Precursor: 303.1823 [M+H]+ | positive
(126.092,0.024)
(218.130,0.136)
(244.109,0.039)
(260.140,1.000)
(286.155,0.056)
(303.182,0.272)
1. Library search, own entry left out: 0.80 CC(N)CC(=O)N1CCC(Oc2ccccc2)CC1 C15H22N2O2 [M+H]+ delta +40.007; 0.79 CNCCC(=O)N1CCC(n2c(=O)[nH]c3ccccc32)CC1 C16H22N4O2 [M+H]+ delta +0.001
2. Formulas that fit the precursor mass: C16H22N4O2 (+2.5 ppm), C14H27N2O3P (-3.0 ppm), C9H19FN10O (+7.6 ppm), C13H26N4O2S (-8.7 ppm); 16 CHNOPSFCl formulas within 10 ppm
3. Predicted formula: C16H22N4O2
4. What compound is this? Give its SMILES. CC(N)CC(=O)N1CCC(n2c(=O)[nH]c3ccccc32)CC1
5. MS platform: Bruker timsTOF Pro 2
6. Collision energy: 20 eV
7. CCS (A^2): 169.8
